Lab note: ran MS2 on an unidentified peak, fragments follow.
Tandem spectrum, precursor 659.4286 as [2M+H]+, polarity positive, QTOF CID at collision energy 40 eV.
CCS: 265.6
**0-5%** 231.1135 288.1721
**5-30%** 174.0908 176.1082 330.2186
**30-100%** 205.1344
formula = C19H27N3O2
smiles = c1cccc(C2C(CNC(=O)NC(CC)CC=C)CC(=O)N2C)c1
